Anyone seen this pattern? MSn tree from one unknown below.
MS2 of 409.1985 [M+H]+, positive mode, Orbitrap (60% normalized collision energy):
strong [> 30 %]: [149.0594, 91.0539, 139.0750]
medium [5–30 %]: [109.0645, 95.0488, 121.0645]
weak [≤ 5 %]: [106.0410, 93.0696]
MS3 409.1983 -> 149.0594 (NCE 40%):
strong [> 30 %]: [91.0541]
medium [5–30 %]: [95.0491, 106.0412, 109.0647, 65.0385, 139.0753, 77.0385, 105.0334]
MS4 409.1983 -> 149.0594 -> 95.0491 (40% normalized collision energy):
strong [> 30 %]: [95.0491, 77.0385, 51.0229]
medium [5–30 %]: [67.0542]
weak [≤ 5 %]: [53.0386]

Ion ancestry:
C21H25N6O3+ -(C12H16N6O)-> C9H9O2+ -(C3H2O)-> C6H7O+
Formula: C21H24N6O3
Name: 1-{5,7-dimethyl-[1,2,4]triazolo[1,5-a]pyrimidine-2-carbonyl}-4-(3-methoxy-4-methylbenzoyl)piperazine
Smiles: COc1cc(C(=O)N2CCN(C(=O)c3nc4nc(C)cc(C)n4n3)CC2)ccc1C
